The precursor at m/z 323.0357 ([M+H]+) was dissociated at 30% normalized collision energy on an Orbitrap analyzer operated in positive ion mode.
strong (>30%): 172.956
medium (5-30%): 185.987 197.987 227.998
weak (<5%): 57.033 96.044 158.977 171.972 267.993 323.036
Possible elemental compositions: C6H14Cl2FN6O2P (+2.3 ppm), C15H12Cl2N2O2 (+2.6 ppm), C14H6N6O2S (+3.5 ppm); 51 CHNOPSFCl formulas within 5 ppm
Give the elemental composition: C15H12Cl2N2O2
Structure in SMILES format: O=C(c1ccc(Cl)cc1Cl)N1CC(Oc2ccncc2)C1
